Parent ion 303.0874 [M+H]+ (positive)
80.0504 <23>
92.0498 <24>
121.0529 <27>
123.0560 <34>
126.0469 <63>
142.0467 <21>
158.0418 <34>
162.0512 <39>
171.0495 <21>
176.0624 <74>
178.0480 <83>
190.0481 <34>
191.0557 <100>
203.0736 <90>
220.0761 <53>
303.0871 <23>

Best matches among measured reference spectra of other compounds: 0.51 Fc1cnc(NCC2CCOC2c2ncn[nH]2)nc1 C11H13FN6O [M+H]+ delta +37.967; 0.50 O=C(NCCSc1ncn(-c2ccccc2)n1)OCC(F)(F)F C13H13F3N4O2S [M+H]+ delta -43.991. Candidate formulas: C17H10N4O2 (-0.8 ppm), C12H10F4N4O (+3.5 ppm), C10H15FN6S2 (+5.8 ppm), C13H18O6S (-7.6 ppm), C8H17Cl2FN6O (-7.8 ppm); 55 CHNOPSFCl formulas within 10 ppm. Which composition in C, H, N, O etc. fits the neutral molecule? C12H10F4N4O. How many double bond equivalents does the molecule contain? 8. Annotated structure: Fc1cnc(NCc2ccnc(OCC(F)(F)F)c2)nc1. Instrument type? Bruker timsTOF Pro 2. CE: 40 eV.
